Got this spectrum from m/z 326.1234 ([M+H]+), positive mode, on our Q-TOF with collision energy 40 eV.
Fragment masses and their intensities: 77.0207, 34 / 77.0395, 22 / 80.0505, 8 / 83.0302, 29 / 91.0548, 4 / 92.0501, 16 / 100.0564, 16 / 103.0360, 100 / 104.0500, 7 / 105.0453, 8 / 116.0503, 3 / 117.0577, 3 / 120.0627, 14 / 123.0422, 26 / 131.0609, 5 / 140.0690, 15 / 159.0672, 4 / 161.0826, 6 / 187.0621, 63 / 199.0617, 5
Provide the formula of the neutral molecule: C14H14F3N5O
Report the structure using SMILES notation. N(C(=O)NCC1CC1C(F)(F)F)c1cnn(-c2ccccc2)n1
